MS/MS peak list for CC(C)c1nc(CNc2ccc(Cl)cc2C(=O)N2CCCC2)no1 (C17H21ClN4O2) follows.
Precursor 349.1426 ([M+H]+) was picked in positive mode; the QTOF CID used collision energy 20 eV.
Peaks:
# STRONG (above 30% of base peak)
168.022 [C8H7ClNO+], 237.079 [C12H14ClN2O+], 278.070 [C13H13ClN3O2+]
# MEDIUM (5-30%)
166.006 [C8H5ClNO+], 208.028 [C9H7ClN3O+], 349.144 [C17H22ClN4O2+]
# WEAK (below 5%)
84.082, 98.061 [C5H8NO+], 242.093 [C13H12N3O2+], 243.125 [C13H15N4O+]
